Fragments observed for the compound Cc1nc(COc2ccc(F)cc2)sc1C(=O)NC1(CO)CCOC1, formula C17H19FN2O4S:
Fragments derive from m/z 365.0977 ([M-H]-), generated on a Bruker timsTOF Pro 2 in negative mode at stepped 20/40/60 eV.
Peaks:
**+++, 30-100%** 111.0244, 142.0510, 365.0979
**++, 5-30%** 150.0353, 222.0413, 254.0728
**+, 0-5%** 70.9939, 91.0192, 224.0633
Collision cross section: 194.9
